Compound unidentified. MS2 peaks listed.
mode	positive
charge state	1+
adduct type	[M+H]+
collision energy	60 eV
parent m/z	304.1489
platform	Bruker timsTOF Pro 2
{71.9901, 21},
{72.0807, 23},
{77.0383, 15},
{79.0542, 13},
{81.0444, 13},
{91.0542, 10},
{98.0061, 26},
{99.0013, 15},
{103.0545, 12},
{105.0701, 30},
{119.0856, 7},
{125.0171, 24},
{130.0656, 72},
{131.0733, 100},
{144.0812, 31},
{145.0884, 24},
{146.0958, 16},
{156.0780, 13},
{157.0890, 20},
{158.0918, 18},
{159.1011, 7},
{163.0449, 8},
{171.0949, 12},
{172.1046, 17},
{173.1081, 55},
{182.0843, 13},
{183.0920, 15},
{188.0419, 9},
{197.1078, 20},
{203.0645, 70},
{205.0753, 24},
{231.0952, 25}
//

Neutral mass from [M+H]+: 304.1489 - 1.0073 = 303.1416 Da.
29 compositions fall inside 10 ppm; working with C16H21N3OS (+3.6 ppm; RDBE 8).
My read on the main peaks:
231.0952 C13H15N2S+, loss of C3H7NO
203.0645 C11H11N2S+, loss of C5H11NO
173.1081 C11H13N2+, loss of C5H9NOS
105.0701 C8H9+, loss of C8H13N3OS
98.0061 C4H4NS+, loss of C12H18N2O
The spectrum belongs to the C16H21N3OS compound Cc1cc(C)cc(-n2ccnc2SC(C)C(=O)N(C)C)c1.
